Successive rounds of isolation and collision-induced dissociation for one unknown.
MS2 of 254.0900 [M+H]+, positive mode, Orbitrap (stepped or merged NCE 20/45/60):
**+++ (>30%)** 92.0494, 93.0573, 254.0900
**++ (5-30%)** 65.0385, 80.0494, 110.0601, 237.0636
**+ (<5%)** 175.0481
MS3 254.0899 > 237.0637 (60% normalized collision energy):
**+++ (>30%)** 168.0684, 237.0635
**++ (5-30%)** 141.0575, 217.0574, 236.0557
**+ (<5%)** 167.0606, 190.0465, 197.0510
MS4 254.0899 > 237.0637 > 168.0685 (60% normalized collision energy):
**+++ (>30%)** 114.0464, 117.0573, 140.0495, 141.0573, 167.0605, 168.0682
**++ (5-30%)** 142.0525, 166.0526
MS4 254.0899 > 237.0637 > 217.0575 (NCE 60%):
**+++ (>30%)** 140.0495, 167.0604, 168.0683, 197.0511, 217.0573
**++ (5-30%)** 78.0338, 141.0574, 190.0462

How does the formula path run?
C12H11F3N3+ -(H3N)-> C12H8F3N2+ -(CF3)-> C11H8N2+
C12H11F3N3+ -(H3N)-> C12H8F3N2+ -(FH)-> C12H7F2N2+
Q: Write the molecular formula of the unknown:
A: C12H10F3N3
Q: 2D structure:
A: FC(F)(F)c1ccnc(NCc2cccnc2)c1
Q: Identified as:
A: N-[(pyridin-3-yl)methyl]-4-(trifluoromethyl)pyridin-2-amine
